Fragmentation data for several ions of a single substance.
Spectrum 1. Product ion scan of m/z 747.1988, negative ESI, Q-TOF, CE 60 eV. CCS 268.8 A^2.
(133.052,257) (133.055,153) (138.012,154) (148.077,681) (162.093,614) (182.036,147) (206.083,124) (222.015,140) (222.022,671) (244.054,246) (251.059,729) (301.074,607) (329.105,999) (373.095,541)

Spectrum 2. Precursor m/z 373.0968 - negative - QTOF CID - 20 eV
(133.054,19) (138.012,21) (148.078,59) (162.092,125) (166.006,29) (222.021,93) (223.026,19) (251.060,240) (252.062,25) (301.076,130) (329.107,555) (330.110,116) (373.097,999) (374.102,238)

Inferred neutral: 374.1030 from 747.1988 as [2M-H]-, 374.1041 from 373.0968 as [M-H]-
1. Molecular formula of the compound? C19H19ClN2O4
2. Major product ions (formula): from the [2M-H]- precursor, 329.105 C18H18ClN2O2-; 301.074 C16H14ClN2O2-; 251.059 C12H12ClN2O2-; 162.093 C10H12NO-; 148.077 C9H10NO-
3. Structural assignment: CCN(CC(=O)NCc1ccc(Cl)cc1)C(=O)c1ccc(C(=O)O)cc1
